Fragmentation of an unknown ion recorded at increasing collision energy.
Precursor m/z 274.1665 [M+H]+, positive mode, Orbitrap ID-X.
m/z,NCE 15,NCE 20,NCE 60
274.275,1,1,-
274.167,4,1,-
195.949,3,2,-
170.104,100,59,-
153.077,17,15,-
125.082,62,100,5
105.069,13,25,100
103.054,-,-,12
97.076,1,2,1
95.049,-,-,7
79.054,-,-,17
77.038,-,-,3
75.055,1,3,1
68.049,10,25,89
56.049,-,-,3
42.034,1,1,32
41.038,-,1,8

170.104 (C6H12N5O+) dominates at low energy and 105.069 (C8H9+) at high energy.
Peak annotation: 170.104 C6H12N5O+; 153.077 C6H9N4O+; 125.082 C5H9N4+; 105.069 C8H9+; 103.054 C8H7+; 79.054 C6H7+; 42.034 C2H4N+. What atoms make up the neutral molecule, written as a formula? C14H19N5O. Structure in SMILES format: CC(c1ccccc1)N(CC(N)=O)Cc1cn(C)nn1.
